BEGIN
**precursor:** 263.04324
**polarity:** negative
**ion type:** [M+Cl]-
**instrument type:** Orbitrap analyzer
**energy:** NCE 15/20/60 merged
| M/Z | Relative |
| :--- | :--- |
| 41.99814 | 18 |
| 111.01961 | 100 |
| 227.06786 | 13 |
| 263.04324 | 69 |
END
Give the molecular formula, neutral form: C9H12N2O5
Formula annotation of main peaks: 111.01961 C4H3N2O2-; 41.99814 CNO-
Class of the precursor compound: Pyrimidine nucleosides / Pyrimidine 2-deoxyribonucleosides
Natural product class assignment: Carbohydrates / Nucleosides / Pyrimidine nucleos(t)ides
Report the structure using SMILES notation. O=c1ccn(C2CC(O)C(CO)O2)c(=O)[nH]1
Putative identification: 2'-DEOXYURIDINE
Has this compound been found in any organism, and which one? Homo sapiens, Escherichia coli
